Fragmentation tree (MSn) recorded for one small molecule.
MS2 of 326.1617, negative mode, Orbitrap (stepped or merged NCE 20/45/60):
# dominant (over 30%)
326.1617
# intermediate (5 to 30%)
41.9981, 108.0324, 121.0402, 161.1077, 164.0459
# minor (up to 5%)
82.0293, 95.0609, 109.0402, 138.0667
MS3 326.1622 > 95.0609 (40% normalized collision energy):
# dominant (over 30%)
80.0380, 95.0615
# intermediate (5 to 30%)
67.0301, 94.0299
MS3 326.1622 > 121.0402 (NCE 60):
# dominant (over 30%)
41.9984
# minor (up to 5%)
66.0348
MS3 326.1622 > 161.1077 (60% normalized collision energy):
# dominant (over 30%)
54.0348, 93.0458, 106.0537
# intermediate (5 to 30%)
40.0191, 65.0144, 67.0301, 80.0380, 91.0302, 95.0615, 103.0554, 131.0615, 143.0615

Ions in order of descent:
C17H20N5O2- -(C12H13N3O2)-> C5H7N2-
C17H20N5O2- -(C11H15N3O)-> C6H5N2O-
C17H20N5O2- -(C7H7N3O2)-> C10H13N2-
Q: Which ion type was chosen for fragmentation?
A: [M-H]-
Q: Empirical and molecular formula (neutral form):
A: C17H21N5O2
Q: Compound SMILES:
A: Cn1nccc1C12CCC(C1)C2C(=O)NCCc1cnc(=O)[nH]c1
